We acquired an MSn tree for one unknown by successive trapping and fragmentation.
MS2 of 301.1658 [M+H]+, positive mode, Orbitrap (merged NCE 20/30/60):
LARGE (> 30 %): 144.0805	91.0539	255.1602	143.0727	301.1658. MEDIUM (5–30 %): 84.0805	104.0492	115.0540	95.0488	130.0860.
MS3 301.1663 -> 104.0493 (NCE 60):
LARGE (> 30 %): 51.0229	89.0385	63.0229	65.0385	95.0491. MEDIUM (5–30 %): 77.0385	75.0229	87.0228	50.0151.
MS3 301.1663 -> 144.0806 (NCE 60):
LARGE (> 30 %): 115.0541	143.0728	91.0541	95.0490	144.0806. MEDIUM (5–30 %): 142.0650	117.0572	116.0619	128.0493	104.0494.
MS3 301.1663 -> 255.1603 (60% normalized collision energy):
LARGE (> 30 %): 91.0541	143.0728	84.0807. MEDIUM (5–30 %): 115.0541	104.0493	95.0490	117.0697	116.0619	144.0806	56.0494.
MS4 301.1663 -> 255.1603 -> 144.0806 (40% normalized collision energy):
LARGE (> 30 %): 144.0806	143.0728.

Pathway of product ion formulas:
C16H21N4O2+ -(C9H15N3O2)-> C7H6N+
C16H21N4O2+ -(CH2O2)-> C15H19N4+
Formula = C16H20N4O2
Smiles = O=C(O)C1CCCCN1Cc1cn(Cc2ccccc2)nn1
